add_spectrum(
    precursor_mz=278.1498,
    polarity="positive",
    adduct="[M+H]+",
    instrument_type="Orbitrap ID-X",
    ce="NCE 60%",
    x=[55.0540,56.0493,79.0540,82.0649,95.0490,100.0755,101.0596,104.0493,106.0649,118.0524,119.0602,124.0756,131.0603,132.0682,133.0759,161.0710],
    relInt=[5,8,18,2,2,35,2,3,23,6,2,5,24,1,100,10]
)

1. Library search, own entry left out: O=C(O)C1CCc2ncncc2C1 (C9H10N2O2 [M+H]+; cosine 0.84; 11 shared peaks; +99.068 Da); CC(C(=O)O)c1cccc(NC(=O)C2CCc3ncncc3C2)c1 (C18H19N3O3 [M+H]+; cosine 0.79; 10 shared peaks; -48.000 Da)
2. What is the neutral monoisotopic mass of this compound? 277.1426
3. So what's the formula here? C14H19N3O3
4. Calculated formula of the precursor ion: C14H20N3O3+
5. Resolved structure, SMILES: O=C(O)CCCCNC(=O)C1CCc2ncncc2C1
